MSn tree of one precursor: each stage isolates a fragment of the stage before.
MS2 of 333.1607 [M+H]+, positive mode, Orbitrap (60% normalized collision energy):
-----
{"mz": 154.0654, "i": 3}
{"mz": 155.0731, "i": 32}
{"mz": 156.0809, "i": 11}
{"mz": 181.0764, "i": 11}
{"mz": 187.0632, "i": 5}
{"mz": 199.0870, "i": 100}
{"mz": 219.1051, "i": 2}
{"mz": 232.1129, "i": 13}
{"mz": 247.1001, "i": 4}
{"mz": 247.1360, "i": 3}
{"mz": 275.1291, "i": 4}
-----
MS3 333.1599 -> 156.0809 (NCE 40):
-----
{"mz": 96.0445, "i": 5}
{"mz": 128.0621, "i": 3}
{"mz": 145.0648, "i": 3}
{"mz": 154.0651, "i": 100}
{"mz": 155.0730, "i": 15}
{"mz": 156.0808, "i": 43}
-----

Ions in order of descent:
C21H21N2O2+ -(C10H11NO2)-> C11H10N+
formula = C21H20N2O2
smiles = COc1cccc(C(C)NC(=O)c2ccc(-c3ccncc3)cc2)c1
name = ROCK inhibitor-2
